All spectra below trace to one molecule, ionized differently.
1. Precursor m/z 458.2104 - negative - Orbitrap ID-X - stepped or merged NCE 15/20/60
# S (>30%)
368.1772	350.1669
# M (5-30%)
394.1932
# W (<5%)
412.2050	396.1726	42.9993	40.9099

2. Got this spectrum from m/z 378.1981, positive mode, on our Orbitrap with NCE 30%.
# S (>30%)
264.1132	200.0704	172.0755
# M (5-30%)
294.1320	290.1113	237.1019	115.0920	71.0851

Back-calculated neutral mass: 413.2122 from 458.2104 as [M+HCOO]-, 413.2120 from 378.1981 as [M+H-2H2O]+.
{"formula": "C21H28BN3O5", "fragments": "from the [M+HCOO]- precursor, 396.1726 C20H23BN3O5-; 394.1932 C21H25BN3O4-; 368.1772 C19H23BN3O4-; 350.1669 C19H21BN3O3-", "class": "Organic acids and derivatives > Carboxylic acids and derivatives > Amino acids, peptides, and analogues", "smiles": "CC(C)CC(NC(=O)C(NC(=O)c1cccc(-c2ccccc2)n1)C(C)O)B(O)O", "name": "Delanzomib"}
